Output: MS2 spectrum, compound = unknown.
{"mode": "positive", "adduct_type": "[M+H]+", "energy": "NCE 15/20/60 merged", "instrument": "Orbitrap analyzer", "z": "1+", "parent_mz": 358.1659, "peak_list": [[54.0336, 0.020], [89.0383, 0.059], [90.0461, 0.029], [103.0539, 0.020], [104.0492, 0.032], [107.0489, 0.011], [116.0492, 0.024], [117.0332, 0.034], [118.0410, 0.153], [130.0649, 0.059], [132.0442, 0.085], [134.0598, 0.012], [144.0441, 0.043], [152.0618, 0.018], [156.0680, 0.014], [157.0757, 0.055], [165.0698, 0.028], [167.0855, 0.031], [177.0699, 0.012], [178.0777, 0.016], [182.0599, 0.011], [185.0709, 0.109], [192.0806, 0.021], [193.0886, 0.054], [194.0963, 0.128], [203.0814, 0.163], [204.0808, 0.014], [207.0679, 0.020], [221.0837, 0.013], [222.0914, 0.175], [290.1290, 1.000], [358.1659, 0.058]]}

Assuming [M+H]+, what neutral mass results? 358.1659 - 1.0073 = 357.1586 Da.
Candidate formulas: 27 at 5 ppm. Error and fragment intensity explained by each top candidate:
C13H23N7O3S +0.9 ppm, 92%
C21H19N5O -0.9 ppm, 93%
C13H21ClFN9 -1.7 ppm, 86%
C9H22F2N9O2P -4.5 ppm, 84%
Rather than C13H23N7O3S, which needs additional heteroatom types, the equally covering C21H19N5O is selected (-0.9 ppm, RDBE 15).
Sub-formulas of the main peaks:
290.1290 C18H16N3O+, loss of C3H4N2
222.0914 C15H12NO+, loss of C6H8N4
194.0963 C14H12N+, loss of C7H8N4O
193.0886 C14H11N+, loss of C7H9N4O
185.0709 C11H9N2O+, loss of C10H11N3
157.0757 C10H9N2+, loss of C11H11N3O
132.0442 C8H6NO+, loss of C13H14N4
117.0332 C8H5O+, loss of C13H15N5
89.0383 C7H5+, loss of C14H15N5O
Observed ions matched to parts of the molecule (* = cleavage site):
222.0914 *Cc1ccc(NC(=O)c2cccc(C*)c2)cc1
185.0709 *C(=O)c1cccc(Cn2ccnc2)c1
117.0332 *Cc1cccc(C(*)=O)c1
Record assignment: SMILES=O=C(Nc1ccc(Cn2ccnc2)cc1)c1cccc(Cn2ccnc2)c1; formula=C21H19N5O
